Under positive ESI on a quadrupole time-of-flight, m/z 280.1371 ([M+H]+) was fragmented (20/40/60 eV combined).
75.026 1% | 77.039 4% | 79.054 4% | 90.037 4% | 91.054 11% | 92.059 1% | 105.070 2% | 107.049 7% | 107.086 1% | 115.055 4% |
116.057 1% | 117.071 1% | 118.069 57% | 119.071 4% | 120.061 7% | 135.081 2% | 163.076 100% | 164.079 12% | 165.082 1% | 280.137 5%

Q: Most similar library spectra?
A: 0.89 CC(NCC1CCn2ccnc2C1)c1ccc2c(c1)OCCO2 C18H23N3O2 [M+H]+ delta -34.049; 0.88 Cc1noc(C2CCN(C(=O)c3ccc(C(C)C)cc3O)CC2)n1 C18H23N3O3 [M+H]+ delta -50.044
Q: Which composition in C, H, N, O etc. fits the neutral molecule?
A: C15H21NO2S
Q: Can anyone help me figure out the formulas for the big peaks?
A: 163.076 C10H11O2+, 118.069 C5H12NS+, 115.055 C9H7+, 91.054 C7H7+, 79.054 C6H7+
Q: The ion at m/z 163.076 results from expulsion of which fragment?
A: C5H11NS
Q: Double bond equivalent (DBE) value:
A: 6
Q: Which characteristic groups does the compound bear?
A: amide, phenol, thioether, benzene ring
Q: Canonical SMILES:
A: CC(C)c1ccc(O)c(C(=O)N2CCCSCC2)c1
Q: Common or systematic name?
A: 4-(propan-2-yl)-2-(1,4-thiazepane-4-carbonyl)phenol
